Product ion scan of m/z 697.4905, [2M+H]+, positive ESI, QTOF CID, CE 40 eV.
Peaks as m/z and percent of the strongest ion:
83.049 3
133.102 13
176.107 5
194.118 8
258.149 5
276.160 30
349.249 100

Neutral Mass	348.2413
Formula	C20H32N2O3
Precursor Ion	C40H65N4O6+
Smiles	CCN(CC)Cc1ccc(C(=O)NCC2CCC3(CCCCC3)O2)o1
